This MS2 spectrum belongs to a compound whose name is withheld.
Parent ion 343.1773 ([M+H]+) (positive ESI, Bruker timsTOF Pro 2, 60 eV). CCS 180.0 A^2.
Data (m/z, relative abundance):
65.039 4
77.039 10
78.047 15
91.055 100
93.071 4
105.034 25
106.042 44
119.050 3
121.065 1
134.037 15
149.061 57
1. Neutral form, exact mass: 342.1692
2. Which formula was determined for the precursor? C18H23N4O3+
3. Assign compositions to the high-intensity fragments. 149.061 C9H9O2+; 105.034 C7H5O+; 91.055 C7H7+
4. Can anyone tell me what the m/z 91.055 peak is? C7H7+
5. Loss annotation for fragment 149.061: C9H14N4O
6. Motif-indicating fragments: 105.034 = benzoyl; 77.039 = phenyl
7. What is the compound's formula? C18H22N4O3
8. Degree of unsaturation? 10
9. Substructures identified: amide, methoxy, aniline nitrogen, benzene ring, piperazine, pyrimidine
10. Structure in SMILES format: COc1ccnc(N2CCN(C(=O)c3cc(C)ccc3OC)CC2)n1
